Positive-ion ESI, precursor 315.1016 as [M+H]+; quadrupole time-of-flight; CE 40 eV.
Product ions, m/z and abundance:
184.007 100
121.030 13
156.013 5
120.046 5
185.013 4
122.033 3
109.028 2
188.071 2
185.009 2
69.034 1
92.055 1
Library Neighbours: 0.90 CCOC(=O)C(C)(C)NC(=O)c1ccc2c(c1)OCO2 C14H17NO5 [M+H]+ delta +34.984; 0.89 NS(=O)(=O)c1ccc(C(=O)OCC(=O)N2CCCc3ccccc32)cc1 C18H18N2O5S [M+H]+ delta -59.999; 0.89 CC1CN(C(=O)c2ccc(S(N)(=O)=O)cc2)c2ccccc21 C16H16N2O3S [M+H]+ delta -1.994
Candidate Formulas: C13H18N2O5S (+2.2 ppm), C7H16F5N4O2P (+3.9 ppm), C16H14F4O2 (+4.2 ppm), C19H13F3O (+7.9 ppm), C16H20F2S2 (-10.0 ppm); 62 CHNOPSFCl formulas within 10 ppm
Formula: C13H18N2O5S
Precursor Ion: C13H19N2O5S+
Fragments: 184.007 C7H6NO3S+, 156.013 C6H6NO2S+
Smiles: CCOC(=O)C(C)CNC(=O)c1ccc(S(N)(=O)=O)cc1
